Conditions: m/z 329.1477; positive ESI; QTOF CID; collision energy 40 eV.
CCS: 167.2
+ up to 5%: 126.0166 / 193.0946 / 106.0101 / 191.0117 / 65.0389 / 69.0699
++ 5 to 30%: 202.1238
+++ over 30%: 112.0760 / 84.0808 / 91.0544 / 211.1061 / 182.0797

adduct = [M+H]+
neutral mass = 328.1399
precursor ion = C16H20F3N2O2+
fragments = 211.1061 C8H14F3N2O+; 193.0946 C8H12F3N2+; 182.0797 C7H11F3NO+; 126.0166 C3H3F3NO+; 112.0760 C6H10NO+; 91.0544 C7H7+; 84.0808 C5H10N+
diagnostic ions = 91.0544 = benzyl/tropylium; 84.0808 = tetrahydropyridinium (piperidine type)
formula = C16H19F3N2O2
rdbe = 7
groups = amide; benzene ring; piperidine; trifluoromethyl
smiles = O=C(NCC(F)(F)F)C1CCCN(C(=O)Cc2ccccc2)C1
